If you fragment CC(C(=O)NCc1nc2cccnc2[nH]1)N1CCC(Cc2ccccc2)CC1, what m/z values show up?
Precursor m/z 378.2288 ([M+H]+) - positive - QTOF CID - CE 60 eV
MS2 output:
m/z|norm. int. (%)|label
84.0819|22|C5H10N+
91.0547|64|C7H7+
96.0814|15|C6H10N+
110.0981|13|C7H12N+
117.0702|15|C9H9+
120.0561|15|C6H6N3+
147.0674|21|C7H7N4+
202.1601|100|C14H20N+
Ion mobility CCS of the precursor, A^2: 192.6
